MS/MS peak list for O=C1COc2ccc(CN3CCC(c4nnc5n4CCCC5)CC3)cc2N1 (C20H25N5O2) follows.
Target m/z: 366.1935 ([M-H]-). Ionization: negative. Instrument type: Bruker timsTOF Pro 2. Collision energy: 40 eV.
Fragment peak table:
Product m/z, int [%], Annotation
366.193, 100, C20H24N5O2-
338.198, 65, C19H24N5O-
161.048, 21, 
133.052, 12, 
131.036, 5, 
132.043, 5, 
336.183, 5, C19H22N5O-
134.062, 4, C8H8NO-
Collision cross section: 203.4
